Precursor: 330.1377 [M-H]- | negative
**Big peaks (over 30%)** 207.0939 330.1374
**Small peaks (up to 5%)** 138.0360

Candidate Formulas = C16H18FN5O2 (+1.6 ppm), C16H27ClNO2P (-5.5 ppm), C19H25NS2 (+6.4 ppm), C11H27ClN3O4P (+6.7 ppm); 44 CHNOPSFCl formulas within 10 ppm
Formula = C16H18FN5O2
Precursor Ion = C16H17FN5O2-
Fragments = 207.0939 C11H12FN2O-
Smiles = Cn1nccc1NC(=O)N1CCN(C(=O)c2ccc(F)cc2)CC1
Instrument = Bruker timsTOF Pro 2
Collision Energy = 20 eV
Ccs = 183.6
